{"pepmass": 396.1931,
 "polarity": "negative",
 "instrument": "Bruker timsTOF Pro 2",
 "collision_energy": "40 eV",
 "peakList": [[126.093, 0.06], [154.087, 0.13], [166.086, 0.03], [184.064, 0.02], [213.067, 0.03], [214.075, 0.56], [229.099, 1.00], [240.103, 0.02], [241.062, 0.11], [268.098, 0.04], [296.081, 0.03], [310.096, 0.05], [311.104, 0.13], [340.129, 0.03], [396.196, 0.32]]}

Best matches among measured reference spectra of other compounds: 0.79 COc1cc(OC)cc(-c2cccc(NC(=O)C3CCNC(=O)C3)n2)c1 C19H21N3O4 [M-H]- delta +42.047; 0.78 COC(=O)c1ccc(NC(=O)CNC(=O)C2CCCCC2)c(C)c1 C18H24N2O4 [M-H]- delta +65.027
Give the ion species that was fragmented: [M-H]-
How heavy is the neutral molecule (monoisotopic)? 397.2002
Empirical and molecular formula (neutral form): C22H27N3O4
Please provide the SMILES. COc1cc(OC)cc(-c2cccc(NC(=O)C3CC(=O)N(C(C)(C)C)C3)n2)c1
